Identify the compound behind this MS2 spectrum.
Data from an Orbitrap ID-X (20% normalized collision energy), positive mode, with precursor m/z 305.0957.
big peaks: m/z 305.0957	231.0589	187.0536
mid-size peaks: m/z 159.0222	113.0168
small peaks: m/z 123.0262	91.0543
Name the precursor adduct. [M+H]+. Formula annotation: C15H16N2O3S. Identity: ethyl 2-[2-(2-phenylacetamido)-1,3-thiazol-4-yl]acetate. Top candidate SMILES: CCOC(=O)Cc1csc(NC(=O)Cc2ccccc2)n1.
